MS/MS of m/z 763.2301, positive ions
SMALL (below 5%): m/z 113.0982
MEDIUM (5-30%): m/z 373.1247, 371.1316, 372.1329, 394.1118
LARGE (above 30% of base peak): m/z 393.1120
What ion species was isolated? [2M+Na]+. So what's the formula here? C19H19ClN4O2. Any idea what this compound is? 2-{3-[3-(4-chlorophenyl)pyrrolidin-1-yl]-3-oxopropyl}-2H,3H-[1,2,4]triazolo[4,3-a]pyridin-3-one. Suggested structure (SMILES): O=C(CCn1nc2ccccn2c1=O)N1CCC(c2ccc(Cl)cc2)C1. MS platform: Bruker timsTOF Pro 2. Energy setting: stepped 20/40/60 eV. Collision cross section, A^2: 247.3.
